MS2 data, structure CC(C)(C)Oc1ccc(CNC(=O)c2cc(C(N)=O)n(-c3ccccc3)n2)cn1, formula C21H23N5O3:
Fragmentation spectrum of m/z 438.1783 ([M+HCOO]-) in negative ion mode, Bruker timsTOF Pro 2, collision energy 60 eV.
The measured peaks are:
65.013:17 116.051:30[C8H6N-] 117.053:65 141.045:71[C9H5N2-] 157.043:9 184.051:9[C10H6N3O-] 186.066:100[C10H8N3O-] 186.074:16
CCS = 232.6
